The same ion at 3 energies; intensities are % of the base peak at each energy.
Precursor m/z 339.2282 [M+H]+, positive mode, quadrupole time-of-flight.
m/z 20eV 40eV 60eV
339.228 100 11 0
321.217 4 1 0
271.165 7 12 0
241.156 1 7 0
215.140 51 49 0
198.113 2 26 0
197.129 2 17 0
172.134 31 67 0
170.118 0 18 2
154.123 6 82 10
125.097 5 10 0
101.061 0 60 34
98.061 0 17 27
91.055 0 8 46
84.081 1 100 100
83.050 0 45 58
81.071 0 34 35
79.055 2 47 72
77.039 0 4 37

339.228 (C18H31N2O4+) dominates at low energy and 84.081 (C5H10N+) at high energy.
1. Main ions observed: 271.165 C13H23N2O4+; 215.140 C10H19N2O3+; 198.113 C10H16NO3+; 197.129 C10H17N2O2+; 172.134 C9H18NO2+; 170.118 C9H16NO2+; 154.123 C9H16NO+; 101.061 C5H9O2+
2. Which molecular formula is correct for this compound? C18H30N2O4
3. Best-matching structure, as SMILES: CC1(C)CN(C(=O)NC2CCOC3(CCC3)C2)CC2(CCOC2)O1
